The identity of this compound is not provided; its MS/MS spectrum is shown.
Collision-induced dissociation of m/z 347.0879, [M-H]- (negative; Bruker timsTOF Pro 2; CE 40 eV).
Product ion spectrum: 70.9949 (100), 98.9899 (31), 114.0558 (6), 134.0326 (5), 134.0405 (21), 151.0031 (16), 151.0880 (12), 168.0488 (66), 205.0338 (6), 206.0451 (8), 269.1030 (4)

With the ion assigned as [M-H]-, the free molecule has mass 347.0879 + 1.0073 = 348.0952.
Mass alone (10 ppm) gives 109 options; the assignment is C17H17FN2O3S, error +2.3 ppm, RDBE 10.
The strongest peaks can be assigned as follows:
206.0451 C11H9FNS-, loss of C6H7NO3
114.0558 C5H8NO2-, loss of C12H8FNOS
Fragments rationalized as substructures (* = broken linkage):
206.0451 *c1sc(Cc2ccc(F)cc2)nc1C
114.0558 *N1CCCC1C(=O)O
The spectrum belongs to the C17H17FN2O3S compound Cc1nc(Cc2ccc(F)cc2)sc1C(=O)N1CCCC1C(=O)O.
